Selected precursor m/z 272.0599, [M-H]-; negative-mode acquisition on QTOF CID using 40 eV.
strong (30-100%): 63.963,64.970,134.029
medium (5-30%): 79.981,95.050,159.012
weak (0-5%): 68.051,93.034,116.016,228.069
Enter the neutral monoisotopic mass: 273.0671. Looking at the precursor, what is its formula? C11H14NO5S-. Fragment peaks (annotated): 159.012 C6H7O3S-, 134.029 C4H8NO2S-, 95.050 C6H7O-, 64.970 HO2S-, 63.963 O2S-. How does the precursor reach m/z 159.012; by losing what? C5H7NO2. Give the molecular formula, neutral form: C11H15NO5S. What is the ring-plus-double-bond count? 5. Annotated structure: Cc1cc(S(=O)(=O)N2CCC(C(=O)O)C2)c(C)o1.
